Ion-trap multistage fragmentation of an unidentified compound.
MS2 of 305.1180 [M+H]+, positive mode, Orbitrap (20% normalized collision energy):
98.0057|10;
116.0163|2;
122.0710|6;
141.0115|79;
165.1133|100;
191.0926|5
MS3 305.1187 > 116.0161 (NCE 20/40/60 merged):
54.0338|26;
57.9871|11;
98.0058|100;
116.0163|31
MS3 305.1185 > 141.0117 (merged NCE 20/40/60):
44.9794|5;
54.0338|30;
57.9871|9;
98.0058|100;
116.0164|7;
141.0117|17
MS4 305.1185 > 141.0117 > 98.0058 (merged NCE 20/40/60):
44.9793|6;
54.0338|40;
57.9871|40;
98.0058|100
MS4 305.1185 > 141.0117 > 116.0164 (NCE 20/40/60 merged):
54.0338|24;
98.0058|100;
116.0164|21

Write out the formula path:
C13H17N6OS+ -(C8H12N4)-> C5H5N2OS+ -(CHNO)-> C4H4NS+
Question: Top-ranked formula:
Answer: C13H16N6OS
Question: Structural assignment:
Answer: O=C(NCc1nccs1)N1CCN(c2ncccn2)CC1
